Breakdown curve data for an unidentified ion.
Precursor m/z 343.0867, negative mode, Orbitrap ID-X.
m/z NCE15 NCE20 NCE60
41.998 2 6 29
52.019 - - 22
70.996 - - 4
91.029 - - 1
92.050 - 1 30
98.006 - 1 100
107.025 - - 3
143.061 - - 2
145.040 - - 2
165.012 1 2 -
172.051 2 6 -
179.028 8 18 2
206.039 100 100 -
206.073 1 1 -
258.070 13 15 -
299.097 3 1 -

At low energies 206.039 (C9H8N3OS-) dominates the spectrum; 98.006 (C4H4NS-) does so at high energies.
In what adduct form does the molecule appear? [M-H]-. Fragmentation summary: 258.070 C13H12N3OS-, 206.039 C9H8N3OS-, 179.028 C8H7N2OS-, 98.006 C4H4NS-, 92.050 C6H6N-, 52.019 C3H2N-, 41.998 CNO-. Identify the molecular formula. C16H16N4O3S. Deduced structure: c1(CNC(=O)C2CC(C(=O)O)=NN2c2ccccc2)nc(C)cs1.
